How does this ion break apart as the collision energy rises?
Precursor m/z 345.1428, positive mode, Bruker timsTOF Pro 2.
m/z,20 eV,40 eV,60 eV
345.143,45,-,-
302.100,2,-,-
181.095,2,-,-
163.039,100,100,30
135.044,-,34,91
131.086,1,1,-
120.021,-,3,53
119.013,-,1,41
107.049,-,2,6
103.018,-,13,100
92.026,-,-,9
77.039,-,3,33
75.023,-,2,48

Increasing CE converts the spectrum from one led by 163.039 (C9H7O3+) to one led by 103.018 (C7H3O+).
Q: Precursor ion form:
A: [M+H]+
Q: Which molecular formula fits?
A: C16H19F3N2O3
Q: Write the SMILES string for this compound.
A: COC(=O)c1ccc(C(=O)N2CCN(C(C)C(F)(F)F)CC2)cc1
